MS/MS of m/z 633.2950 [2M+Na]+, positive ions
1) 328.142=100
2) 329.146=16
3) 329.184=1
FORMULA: C19H19N3O
RDBE: 12
INSTRUMENT: Bruker timsTOF Pro 2
COLLISION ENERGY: 20 eV
CCS: 247.8
